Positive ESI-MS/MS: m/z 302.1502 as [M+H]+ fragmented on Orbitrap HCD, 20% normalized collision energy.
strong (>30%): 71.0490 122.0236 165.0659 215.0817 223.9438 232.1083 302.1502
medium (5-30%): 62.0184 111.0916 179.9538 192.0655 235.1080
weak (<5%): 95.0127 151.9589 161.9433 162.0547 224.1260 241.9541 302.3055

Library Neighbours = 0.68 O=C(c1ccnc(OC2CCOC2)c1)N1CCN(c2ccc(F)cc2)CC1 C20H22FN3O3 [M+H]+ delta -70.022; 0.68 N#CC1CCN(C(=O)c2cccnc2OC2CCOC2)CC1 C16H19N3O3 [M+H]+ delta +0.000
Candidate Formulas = C16H19N3O3 (+0.9 ppm), C9H19N9OS (-1.3 ppm), C14H21F2N3S (+1.7 ppm); 15 CHNOPSFCl formulas within 5 ppm
Formula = C16H19N3O3
Precursor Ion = C16H20N3O3+
Name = N-(2-(1H-pyrrol-1-yl)ethyl)-6-((tetrahydrofuran-3-yl)oxy)nicotinamide
Smiles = c1cccn1CCNC(=O)c1ccc(OC2CCOC2)nc1
